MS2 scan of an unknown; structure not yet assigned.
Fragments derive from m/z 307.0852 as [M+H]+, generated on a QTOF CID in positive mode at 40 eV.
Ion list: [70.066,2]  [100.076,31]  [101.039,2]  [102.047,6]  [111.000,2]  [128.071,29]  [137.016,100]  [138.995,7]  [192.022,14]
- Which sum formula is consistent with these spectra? C15H15ClN2O3
- Functional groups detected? carboxylic acid; tertiary amine; benzene ring; pyrrolidine; aryl chloride
- Name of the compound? 1-{[5-(2-chlorophenyl)-1,3-oxazol-2-yl]methyl}pyrrolidine-2-carboxylic acid
- Identify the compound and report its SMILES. O=C(O)C1CCCN1Cc1ncc(-c2ccccc2Cl)o1
